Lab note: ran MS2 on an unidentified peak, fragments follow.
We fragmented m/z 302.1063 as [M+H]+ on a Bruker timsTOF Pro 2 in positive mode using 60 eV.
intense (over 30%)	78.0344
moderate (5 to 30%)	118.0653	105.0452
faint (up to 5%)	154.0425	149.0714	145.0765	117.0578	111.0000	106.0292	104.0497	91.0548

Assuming [M+H]+, subtracting the adduct gives 302.1063 - 1.0073 = 301.0990 Da for the neutral.
Taking C16H16ClN3O from the 36 candidates at 10 ppm (+2.8 ppm error, RDBE 10).
Interpretation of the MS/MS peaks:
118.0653 C8H8N+, loss of C8H9ClN2O
105.0452 C6H5N2+, loss of C10H12ClNO
78.0344 C5H4N+, loss of C11H13ClN2O
Structural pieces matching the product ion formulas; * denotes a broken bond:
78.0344 *c1ccccn1
Everything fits c1c(Cl)cccc1N1CCN(C(=O)c2ccccn2)CC1, a C16H16ClN3O molecule.
